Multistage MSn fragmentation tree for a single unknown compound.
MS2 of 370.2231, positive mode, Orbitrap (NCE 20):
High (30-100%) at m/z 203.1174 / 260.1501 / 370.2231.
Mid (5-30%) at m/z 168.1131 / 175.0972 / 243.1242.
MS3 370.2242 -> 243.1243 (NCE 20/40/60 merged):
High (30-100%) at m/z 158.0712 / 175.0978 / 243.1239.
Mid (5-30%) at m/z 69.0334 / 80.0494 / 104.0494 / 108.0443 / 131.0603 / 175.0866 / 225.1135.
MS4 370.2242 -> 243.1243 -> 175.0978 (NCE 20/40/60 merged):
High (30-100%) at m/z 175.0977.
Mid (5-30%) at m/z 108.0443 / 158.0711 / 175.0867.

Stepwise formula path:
C20H28N5O2+ -(C7H13NO)-> C13H15N4O+ -(C4H4O)-> C9H11N4+
State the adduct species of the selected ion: [M+H]+. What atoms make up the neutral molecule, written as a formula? C20H27N5O2. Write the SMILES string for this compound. CC(CC(=O)NCc1cccnc1-n1ccnc1)NC(=O)C1CCCCC1.
